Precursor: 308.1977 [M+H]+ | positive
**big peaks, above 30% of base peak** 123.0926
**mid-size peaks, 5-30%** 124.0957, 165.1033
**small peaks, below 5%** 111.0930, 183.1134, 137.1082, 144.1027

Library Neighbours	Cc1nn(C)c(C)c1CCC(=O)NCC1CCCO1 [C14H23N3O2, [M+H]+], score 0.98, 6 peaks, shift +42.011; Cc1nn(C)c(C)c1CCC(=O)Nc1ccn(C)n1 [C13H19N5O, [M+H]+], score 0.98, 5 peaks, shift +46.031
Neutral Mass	307.1896
Formula	C16H25N3O3
Smiles	c1(C)nn(C)c(C)c1CCC(=O)N(CC(C)C(=O)O)C1CC1
Instrument	Bruker timsTOF Pro 2
Collision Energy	40 eV
Ccs	165.8
